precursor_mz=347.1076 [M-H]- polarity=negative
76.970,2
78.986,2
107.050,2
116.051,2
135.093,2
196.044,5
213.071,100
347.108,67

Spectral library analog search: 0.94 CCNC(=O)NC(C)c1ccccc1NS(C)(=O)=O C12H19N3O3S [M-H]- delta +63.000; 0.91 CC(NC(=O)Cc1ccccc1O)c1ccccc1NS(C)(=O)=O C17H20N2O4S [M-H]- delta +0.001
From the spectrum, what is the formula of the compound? C17H20N2O4S
Annotate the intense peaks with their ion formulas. 213.071 C9H13N2O2S-, 196.044 C9H10NO2S-
What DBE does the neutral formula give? 9
Which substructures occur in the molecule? amide, phenol, aniline nitrogen, sulfonamide, benzene ring
Structure, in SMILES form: CC(NC(=O)Cc1cccc(O)c1)c1ccccc1NS(C)(=O)=O
Which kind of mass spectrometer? Bruker timsTOF Pro 2
Energy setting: stepped 20/40/60 eV
Collision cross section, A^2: 175.5
